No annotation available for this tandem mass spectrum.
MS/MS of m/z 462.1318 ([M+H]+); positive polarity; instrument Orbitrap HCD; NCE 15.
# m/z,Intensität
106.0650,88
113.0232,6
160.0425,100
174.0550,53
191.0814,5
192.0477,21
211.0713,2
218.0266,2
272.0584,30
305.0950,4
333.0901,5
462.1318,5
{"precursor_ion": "C21H24N3O7S+", "fragments": "333.0901 C16H17N2O4S+, 272.0584 C11H14NO5S+, 192.0477 C10H10NOS+, 191.0814 C10H11N2O2+, 174.0550 C10H8NO2+, 160.0425 C6H10NO2S+, 113.0232 C5H5O3+, 106.0650 C7H8N+", "formula": "C21H23N3O7S", "rdbe": "12", "class": "Beta lactams", "smiles": "Cc1oc(=O)oc1COC(=O)C1N2C(=O)C(NC(=O)C(N)c3ccccc3)C2SC1(C)C", "name": "Lenampicillin"}
